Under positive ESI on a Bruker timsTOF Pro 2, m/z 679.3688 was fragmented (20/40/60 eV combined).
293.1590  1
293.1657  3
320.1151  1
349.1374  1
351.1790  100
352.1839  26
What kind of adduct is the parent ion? [2M+Na]+
Which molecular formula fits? C18H24N4O2
